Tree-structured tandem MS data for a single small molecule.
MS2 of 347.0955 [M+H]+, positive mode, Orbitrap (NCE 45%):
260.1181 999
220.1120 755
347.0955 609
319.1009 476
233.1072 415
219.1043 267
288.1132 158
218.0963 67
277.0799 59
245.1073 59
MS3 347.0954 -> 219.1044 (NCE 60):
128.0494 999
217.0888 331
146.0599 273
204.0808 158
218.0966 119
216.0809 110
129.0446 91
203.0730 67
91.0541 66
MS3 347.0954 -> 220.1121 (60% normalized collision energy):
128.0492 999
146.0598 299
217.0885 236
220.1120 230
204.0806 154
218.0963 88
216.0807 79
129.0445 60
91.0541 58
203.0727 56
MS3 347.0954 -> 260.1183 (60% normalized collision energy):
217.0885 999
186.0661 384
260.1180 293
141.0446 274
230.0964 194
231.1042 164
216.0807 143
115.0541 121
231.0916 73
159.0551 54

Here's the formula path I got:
C19H15N4OS+ -(C3H2N3OS)-> C16H13N+
C19H15N4OS+ -(C3HN3OS)-> C16H14N+
formula: C19H14N4OS
smiles: n1csc(NC(=O)c2cc(-c3ccccc3C)nc3ccccc23)n1
